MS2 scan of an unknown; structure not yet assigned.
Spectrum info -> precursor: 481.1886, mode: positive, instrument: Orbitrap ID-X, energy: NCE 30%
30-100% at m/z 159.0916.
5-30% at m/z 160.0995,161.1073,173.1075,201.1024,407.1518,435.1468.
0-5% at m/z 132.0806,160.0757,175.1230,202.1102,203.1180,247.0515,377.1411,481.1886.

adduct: [M+H]+
neutral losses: C2H6O (ethanol) to 435.1468, C3H6O2 (C3H6O2 (methyl acetate or propionic acid)) to 407.1518
formula: C25H25FN4O5
smiles: CCOC(=O)c1nn(-c2ccc(F)cc2)c(=O)cc1OCC(=O)N1CCN(c2ccccc2)CC1
